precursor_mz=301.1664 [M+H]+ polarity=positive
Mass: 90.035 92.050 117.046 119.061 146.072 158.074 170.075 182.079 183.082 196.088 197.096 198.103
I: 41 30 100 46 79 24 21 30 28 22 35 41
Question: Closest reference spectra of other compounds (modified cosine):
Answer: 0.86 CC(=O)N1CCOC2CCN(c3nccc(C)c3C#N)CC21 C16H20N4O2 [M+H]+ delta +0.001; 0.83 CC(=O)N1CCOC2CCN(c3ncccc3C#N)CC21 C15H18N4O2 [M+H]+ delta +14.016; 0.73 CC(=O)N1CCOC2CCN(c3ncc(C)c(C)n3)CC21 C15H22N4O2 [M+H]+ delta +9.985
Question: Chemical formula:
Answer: C16H20N4O2
Question: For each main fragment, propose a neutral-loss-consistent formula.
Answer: 146.072 C8H8N3+; 119.061 C7H7N2+; 117.046 C7H5N2+
Question: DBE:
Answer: 9
Question: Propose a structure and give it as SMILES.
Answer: N1(c2nc(C)ccc2C#N)CCC2OCCN(C(C)=O)C2C1
Question: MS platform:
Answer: Bruker timsTOF Pro 2
Question: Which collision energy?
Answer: 60 eV
Question: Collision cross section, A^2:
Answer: 165.5
